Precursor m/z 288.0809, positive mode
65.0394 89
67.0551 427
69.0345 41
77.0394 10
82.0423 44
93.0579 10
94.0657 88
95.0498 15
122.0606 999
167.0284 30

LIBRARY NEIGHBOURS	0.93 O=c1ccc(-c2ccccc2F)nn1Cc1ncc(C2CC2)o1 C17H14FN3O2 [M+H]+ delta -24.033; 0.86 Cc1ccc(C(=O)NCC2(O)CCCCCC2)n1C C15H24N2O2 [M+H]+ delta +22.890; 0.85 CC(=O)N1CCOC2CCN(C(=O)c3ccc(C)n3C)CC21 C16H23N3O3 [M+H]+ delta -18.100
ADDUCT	[M+H]+
CANDIDATE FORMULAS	C14H13N3O2S (+2.7 ppm), C11H12ClF2N5 (-4.5 ppm), C11H11F2N3O4 (+6.5 ppm), C9H19FNO4PS (-7.0 ppm), C8H16Cl2FN5O (+7.1 ppm); 39 CHNOPSFCl formulas within 10 ppm
FORMULA	C14H13N3O2S
PRECURSOR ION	C14H14N3O2S+
FRAGMENTS	122.0606 C7H8NO+; 94.0657 C6H8N+
NAME	3-[(5-cyclopropyl-1,3-oxazol-2-yl)methyl]-7-methyl-3H,4H-thieno[3,2-d]pyrimidin-4-one
SMILES	Cc1csc2c(=O)n(Cc3ncc(C4CC4)o3)cnc12
INSTRUMENT	Bruker timsTOF Pro 2
COLLISION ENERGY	40 eV
CCS	167.3
